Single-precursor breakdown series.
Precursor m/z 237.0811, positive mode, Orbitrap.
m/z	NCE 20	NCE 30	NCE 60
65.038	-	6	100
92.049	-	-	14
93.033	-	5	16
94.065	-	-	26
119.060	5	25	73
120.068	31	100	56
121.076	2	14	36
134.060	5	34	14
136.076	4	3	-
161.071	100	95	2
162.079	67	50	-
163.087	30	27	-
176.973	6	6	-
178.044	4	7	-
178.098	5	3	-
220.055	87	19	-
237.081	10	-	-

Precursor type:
[M+H]+
Major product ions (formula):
220.055 C10H10N3OS+; 163.087 C9H11N2O+; 162.079 C9H10N2O+; 161.071 C9H9N2O+; 134.060 C8H8NO+; 121.076 C7H9N2+; 120.068 C7H8N2+; 119.060 C7H7N2+
Elemental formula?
C10H12N4OS
Tentative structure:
CC(=O)Nc1ccc(C=NNC(N)=S)cc1
Proposed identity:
Thiacetazone
